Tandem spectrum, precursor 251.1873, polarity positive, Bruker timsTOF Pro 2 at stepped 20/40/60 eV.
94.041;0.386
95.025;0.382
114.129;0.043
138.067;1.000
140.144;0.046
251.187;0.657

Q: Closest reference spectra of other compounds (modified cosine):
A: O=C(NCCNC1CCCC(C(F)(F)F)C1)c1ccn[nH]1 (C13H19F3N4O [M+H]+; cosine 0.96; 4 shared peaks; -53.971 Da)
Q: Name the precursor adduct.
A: [M+H]+
Q: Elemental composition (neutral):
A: C13H22N4O
Q: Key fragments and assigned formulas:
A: 140.144 C9H18N+, 138.067 C6H8N3O+, 114.129 C7H16N+, 95.025 C4H3N2O+, 94.041 C4H4N3+
Q: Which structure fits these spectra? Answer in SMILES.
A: [nH]1ccc(C(=O)NCCN2CC(C)CC(C)C2)n1
